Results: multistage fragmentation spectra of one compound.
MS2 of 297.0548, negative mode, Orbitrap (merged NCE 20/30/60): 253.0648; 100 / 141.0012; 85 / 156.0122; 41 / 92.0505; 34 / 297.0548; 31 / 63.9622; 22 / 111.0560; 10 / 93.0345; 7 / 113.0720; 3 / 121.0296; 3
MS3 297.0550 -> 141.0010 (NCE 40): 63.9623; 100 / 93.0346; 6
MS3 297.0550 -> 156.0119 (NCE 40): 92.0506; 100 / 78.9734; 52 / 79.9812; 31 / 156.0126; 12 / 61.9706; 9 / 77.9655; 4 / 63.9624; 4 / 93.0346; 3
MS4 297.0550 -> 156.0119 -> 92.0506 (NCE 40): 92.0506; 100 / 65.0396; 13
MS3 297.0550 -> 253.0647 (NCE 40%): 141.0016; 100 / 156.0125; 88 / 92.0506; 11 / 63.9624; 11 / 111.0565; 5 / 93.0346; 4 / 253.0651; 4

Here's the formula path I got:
C12H13N2O5S- -(C6H8N2O3)-> C6H5O2S-
C12H13N2O5S- -(C6H7NO3)-> C6H6NO2S-
C12H13N2O5S- -(CO2)-> C11H13N2O3S-
{"adduct": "[M-H]-", "formula": "C12H14N2O5S", "smiles": "O=C(CNS(=O)(=O)c1ccc(C(=O)O)cc1)NC1CC1"}
